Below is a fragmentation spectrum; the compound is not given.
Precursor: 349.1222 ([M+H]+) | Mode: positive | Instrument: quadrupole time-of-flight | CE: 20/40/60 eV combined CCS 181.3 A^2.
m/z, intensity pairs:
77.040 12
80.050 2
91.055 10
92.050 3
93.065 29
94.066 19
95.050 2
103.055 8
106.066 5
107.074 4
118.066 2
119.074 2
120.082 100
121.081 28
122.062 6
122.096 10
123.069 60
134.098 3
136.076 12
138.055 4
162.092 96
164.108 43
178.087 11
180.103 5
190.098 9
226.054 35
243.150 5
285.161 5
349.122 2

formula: C17H20N2O4S
groups: amide; methoxy; aniline nitrogen; sulfonamide; benzene ring
smiles: COc1cccc(NS(=O)(=O)c2c(C)cc(NC(C)=O)cc2C)c1
name: N-{4-[(3-methoxyphenyl)sulfamoyl]-3,5-dimethylphenyl}acetamide
